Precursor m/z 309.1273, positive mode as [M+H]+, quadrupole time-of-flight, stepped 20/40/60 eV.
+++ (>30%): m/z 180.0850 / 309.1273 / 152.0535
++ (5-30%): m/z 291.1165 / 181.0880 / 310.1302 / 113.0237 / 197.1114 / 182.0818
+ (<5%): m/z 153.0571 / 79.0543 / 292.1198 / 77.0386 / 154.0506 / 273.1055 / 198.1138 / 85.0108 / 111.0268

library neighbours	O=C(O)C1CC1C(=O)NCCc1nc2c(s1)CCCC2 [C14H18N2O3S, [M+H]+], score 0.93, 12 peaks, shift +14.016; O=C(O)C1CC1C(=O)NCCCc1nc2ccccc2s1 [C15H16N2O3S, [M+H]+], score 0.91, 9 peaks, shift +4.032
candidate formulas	C15H20N2O3S (+1.8 ppm), C18H16F4 (+3.9 ppm), C16H13FN6 (+4.7 ppm), C8H17FN8O2S (+6.8 ppm); 42 CHNOPSFCl formulas within 10 ppm
formula	C15H20N2O3S
groups	carboxylic acid; amide; thiazole
smiles	O=C(O)C1CC1C(=O)NCCCc1nc2c(s1)CCCC2
